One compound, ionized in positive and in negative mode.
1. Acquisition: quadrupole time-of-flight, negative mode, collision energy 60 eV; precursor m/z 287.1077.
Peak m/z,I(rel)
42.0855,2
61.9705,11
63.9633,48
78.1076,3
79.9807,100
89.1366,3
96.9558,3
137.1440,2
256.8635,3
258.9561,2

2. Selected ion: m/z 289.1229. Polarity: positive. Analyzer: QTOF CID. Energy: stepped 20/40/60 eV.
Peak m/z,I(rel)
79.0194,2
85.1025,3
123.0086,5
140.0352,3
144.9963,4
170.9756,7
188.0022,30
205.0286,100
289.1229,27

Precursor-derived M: 288.1150 from 287.1077 as [M-H]-; 288.1156 from 289.1229 as [M+H]+.
Q: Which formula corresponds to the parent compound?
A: C12H20N2O4S
Q: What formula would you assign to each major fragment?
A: from the [M-H]- precursor, 79.9807 H2NO2S-; 63.9633 O2S-; 61.9705 NOS-
Q: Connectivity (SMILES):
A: Cc1oc(C(=O)NC(C)C(C)(C)C)cc1S(N)(=O)=O
